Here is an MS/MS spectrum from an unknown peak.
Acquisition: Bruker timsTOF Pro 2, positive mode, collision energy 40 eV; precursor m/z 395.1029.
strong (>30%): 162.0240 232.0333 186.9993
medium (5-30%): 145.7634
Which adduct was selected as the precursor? [M+H]+. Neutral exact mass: 394.0963. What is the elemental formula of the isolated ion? C18H21Cl2N4O2+. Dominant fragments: 162.0240 C10H7Cl+. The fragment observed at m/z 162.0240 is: C10H7Cl+. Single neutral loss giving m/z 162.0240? C8H14ClN4O2. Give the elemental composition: C18H20Cl2N4O2. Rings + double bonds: 10. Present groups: urea; benzene ring; morpholine; pyrazole; aryl chloride. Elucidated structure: O=C(Nc1cnn(CC2CC2)c1)N1CCOC(c2ccc(Cl)c(Cl)c2)C1.
